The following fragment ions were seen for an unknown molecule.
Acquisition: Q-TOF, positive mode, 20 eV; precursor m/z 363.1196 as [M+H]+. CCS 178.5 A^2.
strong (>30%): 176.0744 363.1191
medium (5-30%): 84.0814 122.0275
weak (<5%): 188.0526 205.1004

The [M+H]+ assignment implies a neutral mass of 363.1196 - 1.0073 = 362.1123 Da.
Elemental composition C15H20F2N2O4S (+3.1 ppm, RDBE 6), picked from 118 formulas within 10 ppm.
Given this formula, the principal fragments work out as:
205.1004 C8H17N2O2S+, loss of C7H4F2O2
176.0744 C7H14NO2S+, loss of C8H7F2NO2
122.0275 C3H8NO2S+, loss of C12H13F2NO2
84.0814 C5H10N+, loss of C10H11F2NO4S; tetrahydropyridinium (piperidine type)
Fragment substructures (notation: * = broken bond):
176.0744 *C1CCN(S(=O)(=O)CC)CC1
84.0814 *C1CCN(*)CC1
Formula C15H20F2N2O4S - structure CCS(=O)(=O)N1CCC(NC(=O)COc2ccc(F)cc2F)CC1.
